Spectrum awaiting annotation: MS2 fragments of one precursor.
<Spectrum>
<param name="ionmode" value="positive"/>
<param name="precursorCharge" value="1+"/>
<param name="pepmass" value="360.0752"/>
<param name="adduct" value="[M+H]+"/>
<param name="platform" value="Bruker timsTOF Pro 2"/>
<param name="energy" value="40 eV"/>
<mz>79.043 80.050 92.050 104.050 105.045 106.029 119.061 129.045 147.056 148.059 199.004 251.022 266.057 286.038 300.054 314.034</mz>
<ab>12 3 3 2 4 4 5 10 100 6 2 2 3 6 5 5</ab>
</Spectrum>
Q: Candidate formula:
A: C17H14ClN3O4
Q: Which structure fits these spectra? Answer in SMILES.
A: n1cccc(-c2cc(C(=O)Nc3cc(OC)c(Cl)cc3OC)no2)c1
